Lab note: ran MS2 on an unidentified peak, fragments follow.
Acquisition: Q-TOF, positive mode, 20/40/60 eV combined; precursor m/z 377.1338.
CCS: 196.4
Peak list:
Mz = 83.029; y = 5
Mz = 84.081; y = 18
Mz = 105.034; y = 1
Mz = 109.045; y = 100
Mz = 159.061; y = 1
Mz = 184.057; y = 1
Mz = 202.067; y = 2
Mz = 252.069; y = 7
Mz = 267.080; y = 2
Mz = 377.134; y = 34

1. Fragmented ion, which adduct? [M+H]+
2. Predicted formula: C19H21FN2O3S
3. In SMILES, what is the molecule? O=C(NCc1ccc(F)cc1)c1cccc(S(=O)(=O)N2CCCCC2)c1
4. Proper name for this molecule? N-[(4-fluorophenyl)methyl]-3-(piperidine-1-sulfonyl)benzamide
